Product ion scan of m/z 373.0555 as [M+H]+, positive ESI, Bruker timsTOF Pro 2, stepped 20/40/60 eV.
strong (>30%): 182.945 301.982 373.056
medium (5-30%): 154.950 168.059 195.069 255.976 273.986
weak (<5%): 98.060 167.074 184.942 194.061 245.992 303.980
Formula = C18H17BrN2O2
Smiles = O=C(Nc1cccc(C(=O)N2CCCC2)c1)c1cccc(Br)c1
Name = 3-bromo-N-[3-(pyrrolidine-1-carbonyl)phenyl]benzamide
